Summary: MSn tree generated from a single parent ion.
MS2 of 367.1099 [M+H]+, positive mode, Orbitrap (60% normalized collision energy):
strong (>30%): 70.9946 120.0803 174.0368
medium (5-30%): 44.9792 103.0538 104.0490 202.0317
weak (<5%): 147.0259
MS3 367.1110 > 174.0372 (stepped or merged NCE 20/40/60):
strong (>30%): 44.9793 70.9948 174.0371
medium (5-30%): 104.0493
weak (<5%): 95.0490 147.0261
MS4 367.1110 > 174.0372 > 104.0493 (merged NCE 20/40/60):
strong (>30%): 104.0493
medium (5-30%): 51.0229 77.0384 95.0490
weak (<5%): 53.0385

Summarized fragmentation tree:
C20H19N2O3S+ -(C10H11NO3)-> C10H8NS+
{"formula": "C20H18N2O3S", "smiles": "O=C(Cc1csc(-c2ccccc2)n1)NC(Cc1ccccc1)C(=O)O"}
